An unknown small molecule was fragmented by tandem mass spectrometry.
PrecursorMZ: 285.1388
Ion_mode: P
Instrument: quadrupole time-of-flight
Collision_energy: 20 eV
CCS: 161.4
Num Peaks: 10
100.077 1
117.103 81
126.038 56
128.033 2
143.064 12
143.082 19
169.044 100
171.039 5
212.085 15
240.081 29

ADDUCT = [M+H]+
PRECURSOR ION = C12H21N4O2S+
FRAGMENTS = 169.044 C7H9N2OS+; 126.038 C6H8NS+; 117.103 C5H13N2O+
FORMULA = C12H20N4O2S
RDBE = 5
GROUPS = amide, urea, thiazole
SMILES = Cc1csc(C(C)NC(=O)NC(C)C(=O)N(C)C)n1
NAME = (2S)-N,N-dimethyl-2-({[1-(4-methyl-1,3-thiazol-2-yl)ethyl]carbamoyl}amino)propanamide
